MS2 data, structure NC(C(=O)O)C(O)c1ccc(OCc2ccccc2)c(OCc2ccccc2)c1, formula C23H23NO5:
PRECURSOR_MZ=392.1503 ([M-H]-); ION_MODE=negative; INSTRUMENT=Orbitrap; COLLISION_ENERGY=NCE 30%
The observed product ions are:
over 30%: 74.024 [C2H4NO2-]
5 to 30%: 72.008 [C2H2NO2-] 136.016 148.039 [C8H6NO2-] 227.069 [C14H11O3-]
